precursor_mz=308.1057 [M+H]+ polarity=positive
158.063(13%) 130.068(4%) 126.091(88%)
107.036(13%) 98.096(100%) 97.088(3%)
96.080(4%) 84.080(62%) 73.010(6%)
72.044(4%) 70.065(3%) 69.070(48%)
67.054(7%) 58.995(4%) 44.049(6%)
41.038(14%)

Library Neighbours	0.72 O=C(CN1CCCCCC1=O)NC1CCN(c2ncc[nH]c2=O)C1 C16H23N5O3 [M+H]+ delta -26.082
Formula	C14H17N3O3S
Diagnostic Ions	84.080 = tetrahydropyridinium (piperidine type)
Name	1-methyl-3-({[5-(2-methylfuran-3-yl)-1,3,4-oxadiazol-2-yl]sulfanyl}methyl)piperidin-2-one
Smiles	N1(C)CCCC(CSc2nnc(-c3ccoc3C)o2)C1=O
Instrument	Orbitrap ID-X
Collision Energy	NCE 60
